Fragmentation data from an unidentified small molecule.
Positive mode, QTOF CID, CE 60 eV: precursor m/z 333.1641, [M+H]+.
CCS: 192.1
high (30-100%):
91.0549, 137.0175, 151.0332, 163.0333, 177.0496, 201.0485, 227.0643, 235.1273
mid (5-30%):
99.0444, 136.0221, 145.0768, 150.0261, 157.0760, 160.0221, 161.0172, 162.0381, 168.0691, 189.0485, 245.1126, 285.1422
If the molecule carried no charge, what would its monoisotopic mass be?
332.1558
What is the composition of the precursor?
C18H25N2O2S+
Annotated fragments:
235.1273 C13H19N2S+, 177.0496 C9H9N2S+, 151.0332 C7H7N2S+
Can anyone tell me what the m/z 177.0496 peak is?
C9H9N2S+
Interpret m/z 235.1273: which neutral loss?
C5H6O2
Determine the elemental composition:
C18H24N2O2S
RDBE:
8
Does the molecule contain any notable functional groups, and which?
amide; nitrile; thiophene
Output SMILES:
CC(C)(C)C1CCc2c(sc(NC(=O)C3CCOC3)c2C#N)C1
Compound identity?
N-(6-tert-butyl-3-cyano-4,5,6,7-tetrahydro-1-benzothiophen-2-yl)oxolane-3-carboxamide
